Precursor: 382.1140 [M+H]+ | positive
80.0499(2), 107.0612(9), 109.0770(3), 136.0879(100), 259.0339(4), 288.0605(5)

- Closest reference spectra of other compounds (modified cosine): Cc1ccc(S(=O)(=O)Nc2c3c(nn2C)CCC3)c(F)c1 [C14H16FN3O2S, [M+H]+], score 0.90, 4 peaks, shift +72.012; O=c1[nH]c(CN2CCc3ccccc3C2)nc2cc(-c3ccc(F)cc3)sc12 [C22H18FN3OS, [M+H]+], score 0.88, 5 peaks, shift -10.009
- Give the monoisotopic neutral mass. 381.1060
- Which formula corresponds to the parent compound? C19H16FN5OS
- Peak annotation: 288.0605 C14H11FN3OS+, 259.0339 C13H8FN2OS+
- Annotated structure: O=c1[nH]c(CN2CCc3cn[nH]c3C2)nc2cc(-c3ccc(F)cc3)sc12
- Which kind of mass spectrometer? Bruker timsTOF Pro 2
- CE: 40 eV
- CCS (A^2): 194.8
